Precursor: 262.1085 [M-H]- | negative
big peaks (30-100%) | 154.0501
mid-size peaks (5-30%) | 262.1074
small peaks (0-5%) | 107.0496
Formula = C14H17NO4
Precursor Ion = C14H16NO4-
Smiles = O=C(O)C1CCCCN1C(=O)OCc1ccccc1
Name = (S)-1-N-Cbz-Pipecolinic acid
Instrument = Orbitrap ID-X
Collision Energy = NCE 15
